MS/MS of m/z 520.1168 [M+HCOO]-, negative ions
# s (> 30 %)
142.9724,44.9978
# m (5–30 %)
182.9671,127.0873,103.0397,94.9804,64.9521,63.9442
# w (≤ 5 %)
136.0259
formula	C20H30ClN3O2S3
fragments	182.9671 C8H4ClOS-, 142.9724 C6H4ClS-, 136.0259 C4H10NS2-, 127.0873 C6H11N2O-, 64.9521 HS2-, 63.9442 S2-
rdbe	7
groups	amide, tertiary amine, thioether, benzene ring, piperidine, aryl chloride
smiles	CN(C)CCSSCCNC(=O)C1CCN(C(=O)CSc2ccc(Cl)cc2)CC1
name	6H05
instrument	Orbitrap ID-X
collision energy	NCE 60%
